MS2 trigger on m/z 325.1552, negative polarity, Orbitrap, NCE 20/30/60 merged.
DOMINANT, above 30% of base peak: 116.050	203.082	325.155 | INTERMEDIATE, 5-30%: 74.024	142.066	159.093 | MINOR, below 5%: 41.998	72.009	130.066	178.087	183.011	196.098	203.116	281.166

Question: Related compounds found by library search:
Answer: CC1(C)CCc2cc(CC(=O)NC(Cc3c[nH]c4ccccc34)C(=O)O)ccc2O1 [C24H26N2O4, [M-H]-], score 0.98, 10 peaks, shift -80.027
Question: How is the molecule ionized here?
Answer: [M-H]-
Question: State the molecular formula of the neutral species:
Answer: C19H22N2O3
Question: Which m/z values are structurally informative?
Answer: 74.024 = glycinate; 41.998 = cyanate
Question: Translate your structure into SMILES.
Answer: O=C(CC1=CCCCC1)NC(Cc1c[nH]c2ccccc12)C(=O)O
